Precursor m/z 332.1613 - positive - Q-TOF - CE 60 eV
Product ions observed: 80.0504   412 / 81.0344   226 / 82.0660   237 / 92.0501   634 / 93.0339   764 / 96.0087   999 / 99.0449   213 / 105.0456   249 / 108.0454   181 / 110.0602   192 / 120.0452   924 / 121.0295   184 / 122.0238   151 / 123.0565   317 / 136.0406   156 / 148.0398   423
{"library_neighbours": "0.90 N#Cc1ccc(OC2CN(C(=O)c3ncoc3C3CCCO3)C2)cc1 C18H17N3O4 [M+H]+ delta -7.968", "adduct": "[M+H]+", "candidate_formulas": "C12H24F3N3O2S (-0.3 ppm), C17H21N3O4 (+2.5 ppm), C17H21F4NO (-5.7 ppm); 44 CHNOPSFCl formulas within 10 ppm", "formula": "C17H21N3O4", "fragments": "148.0398 C8H6NO2+, 123.0565 C6H7N2O+, 120.0452 C7H6NO+, 105.0456 C6H5N2+, 96.0087 C4H2NO2+, 93.0339 C6H5O+, 92.0501 C6H6N+, 80.0504 C5H6N+", "groups": "amide; pyridine", "smiles": "c1c(CNC(=O)c2ncoc2C2CCCO2)ccnc1OC(C)C"}
